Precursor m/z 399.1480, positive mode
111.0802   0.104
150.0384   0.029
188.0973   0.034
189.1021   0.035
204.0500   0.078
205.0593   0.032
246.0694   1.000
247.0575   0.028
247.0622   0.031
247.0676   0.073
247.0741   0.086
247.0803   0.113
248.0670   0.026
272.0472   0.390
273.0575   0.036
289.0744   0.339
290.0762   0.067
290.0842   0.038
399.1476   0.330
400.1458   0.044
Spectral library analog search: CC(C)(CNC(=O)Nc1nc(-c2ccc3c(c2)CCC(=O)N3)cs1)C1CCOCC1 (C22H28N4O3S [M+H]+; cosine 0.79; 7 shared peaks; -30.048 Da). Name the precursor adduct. [M+H-CH3OH]+. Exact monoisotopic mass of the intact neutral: 430.1675. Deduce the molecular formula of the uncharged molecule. C21H26N4O4S. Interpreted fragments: 289.0744 C13H13N4O2S+; 272.0472 C13H10N3O2S+; 246.0694 C12H12N3OS+; 111.0802 C7H11O+. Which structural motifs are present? lactam, methoxy, urea, benzene ring, thiazole. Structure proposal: COC1(C(C)NC(=O)Nc2nc(-c3ccc4c(c3)CCC(=O)N4)cs2)CCOCC1. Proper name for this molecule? 1-[1-(4-methoxyoxan-4-yl)ethyl]-3-[4-(2-oxo-1,2,3,4-tetrahydroquinolin-6-yl)-1,3-thiazol-2-yl]urea. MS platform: Bruker timsTOF Pro 2. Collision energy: stepped 20/40/60 eV. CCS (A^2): 203.7.
